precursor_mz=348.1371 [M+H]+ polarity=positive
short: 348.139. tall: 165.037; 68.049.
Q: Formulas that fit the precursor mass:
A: C14H25ClF3NOS (+0.2 ppm), C15H23F2N3S2 (-0.9 ppm), C17H21N3O3S (-1.6 ppm), C15H15F2N7O (-2.3 ppm), C19H22ClNO3 (+2.9 ppm); 37 CHNOPSFCl formulas within 5 ppm
Q: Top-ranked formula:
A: C17H21N3O3S
Q: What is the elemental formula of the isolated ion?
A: C17H22N3O3S+
Q: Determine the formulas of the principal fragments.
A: 165.037 C9H9OS+, 68.049 C4H6N+
Q: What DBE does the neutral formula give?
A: 9
Q: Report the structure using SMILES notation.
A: CCc1nnc(C2CC(O)CN2C(=O)c2csc3c2CCCC3)o1
Q: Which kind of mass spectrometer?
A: Orbitrap ID-X
Q: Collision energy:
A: NCE 20%
